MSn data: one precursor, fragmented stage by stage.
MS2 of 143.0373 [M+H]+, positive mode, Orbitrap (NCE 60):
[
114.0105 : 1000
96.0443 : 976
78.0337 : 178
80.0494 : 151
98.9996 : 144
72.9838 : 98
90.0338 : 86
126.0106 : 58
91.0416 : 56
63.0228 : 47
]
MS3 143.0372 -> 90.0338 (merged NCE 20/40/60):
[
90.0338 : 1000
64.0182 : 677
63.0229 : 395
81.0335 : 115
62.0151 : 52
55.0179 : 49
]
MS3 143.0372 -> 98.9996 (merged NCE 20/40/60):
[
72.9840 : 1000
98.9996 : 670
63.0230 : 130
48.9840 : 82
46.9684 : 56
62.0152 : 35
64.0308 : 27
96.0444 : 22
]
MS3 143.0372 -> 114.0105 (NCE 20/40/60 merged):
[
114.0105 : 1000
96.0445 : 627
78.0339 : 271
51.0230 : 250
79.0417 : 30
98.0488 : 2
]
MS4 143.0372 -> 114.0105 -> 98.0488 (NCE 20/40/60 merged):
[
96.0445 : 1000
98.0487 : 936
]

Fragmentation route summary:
C6H8ClN2+ -(ClH4N)-> C6H4N+
C6H8ClN2+ -(CH4N2)-> C5H4Cl+
C6H8ClN2+ -(CH3N)-> C5H5ClN+
Determine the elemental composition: C6H7ClN2
Please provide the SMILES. NCc1ccnc(Cl)c1
